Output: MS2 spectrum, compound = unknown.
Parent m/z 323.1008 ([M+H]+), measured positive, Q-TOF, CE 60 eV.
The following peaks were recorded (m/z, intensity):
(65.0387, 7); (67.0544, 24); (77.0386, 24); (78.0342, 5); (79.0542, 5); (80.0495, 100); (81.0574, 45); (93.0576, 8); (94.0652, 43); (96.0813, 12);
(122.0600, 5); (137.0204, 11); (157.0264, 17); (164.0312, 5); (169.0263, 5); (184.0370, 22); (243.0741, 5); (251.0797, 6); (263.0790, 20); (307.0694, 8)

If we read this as [M+H]+, the neutral should be 323.1008 - 1.0073 = 322.0935 Da.
Considering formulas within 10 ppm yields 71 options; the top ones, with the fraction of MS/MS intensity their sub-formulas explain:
C9H13F3N8S -0.2 ppm, 100%
C11H11FN8O3 -0.9 ppm, 100%
C12H19ClN2O6 +1.1 ppm, 100%
C16H13F3N2O2 +1.9 ppm, 100%
C14H10N8O2 +2.6 ppm, 100%
Equally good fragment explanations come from C16H13F3N2O2 and C14H10N8O2. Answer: C16H13F3N2O2, with +1.9 ppm error and RDBE 10.
MS2 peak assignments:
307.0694 C15H10F3N2O2+, loss of CH4
263.0790 C14H10F3N2+, loss of C2H4O2
251.0797 C13H10F3N2+, loss of C3H4O2
157.0264 C8H4F3+, loss of C8H10N2O2
77.0386 C6H5+, loss of C10H9F3N2O2; phenyl
Putative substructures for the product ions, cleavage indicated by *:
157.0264 *C=Cc1cc(F)c(F)c(F)c1
Result: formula C16H13F3N2O2, SMILES O=C(O)c1cnc(C=Cc2cc(F)c(F)c(F)c2)nc1C(C)C
